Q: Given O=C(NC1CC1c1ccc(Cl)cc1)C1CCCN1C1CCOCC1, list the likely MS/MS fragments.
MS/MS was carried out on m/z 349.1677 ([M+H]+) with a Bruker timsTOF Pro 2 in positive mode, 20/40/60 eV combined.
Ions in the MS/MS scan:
moz:70.066, int:9; moz:84.082, int:5; moz:110.097, int:25; moz:154.123, int:100
moz:349.168, int:84
